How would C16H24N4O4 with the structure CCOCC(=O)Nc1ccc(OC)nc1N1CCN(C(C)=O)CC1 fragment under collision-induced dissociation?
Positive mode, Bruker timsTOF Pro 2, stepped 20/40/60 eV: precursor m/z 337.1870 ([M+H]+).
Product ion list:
162.0672 : 9 C8H8N3O+,
163.0748 : 11,
178.0983 : 12 C9H12N3O+,
231.1252 : 13 C12H15N4O+,
252.1350 : 16 C12H18N3O3+,
260.1279 : 10,
295.1769 : 28 C14H23N4O3+,
337.1879 : 100 C16H25N4O4+
CCS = 181.8
